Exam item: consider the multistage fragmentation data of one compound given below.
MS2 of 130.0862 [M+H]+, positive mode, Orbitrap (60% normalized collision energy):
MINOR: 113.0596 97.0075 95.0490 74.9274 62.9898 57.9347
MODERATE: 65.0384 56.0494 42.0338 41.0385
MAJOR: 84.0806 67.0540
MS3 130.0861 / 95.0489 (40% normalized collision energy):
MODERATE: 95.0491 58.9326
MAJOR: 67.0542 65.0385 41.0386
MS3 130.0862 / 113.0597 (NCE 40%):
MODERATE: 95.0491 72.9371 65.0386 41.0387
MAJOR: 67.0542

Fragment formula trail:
C6H12NO2+, minus H5NO gives C6H7O+
C6H12NO2+, minus H3N gives C6H9O2+
Question: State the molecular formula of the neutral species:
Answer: C6H11NO2
Question: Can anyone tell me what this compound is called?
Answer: cycloleucine
Question: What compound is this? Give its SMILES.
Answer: C(=O)(O)C1(N)CCCC1
Question: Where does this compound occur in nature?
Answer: Streptomyces hydrogenans
